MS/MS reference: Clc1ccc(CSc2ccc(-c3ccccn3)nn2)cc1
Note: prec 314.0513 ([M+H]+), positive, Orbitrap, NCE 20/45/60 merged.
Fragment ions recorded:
89.038 25 C7H5+
104.049 50
117.057 147
125.015 806 C7H6Cl+
160.021 302
161.029 163
175.033 50
189.036 40 C9H7N3S+
280.064 24
281.072 48
314.051 999 C16H13ClN3S+
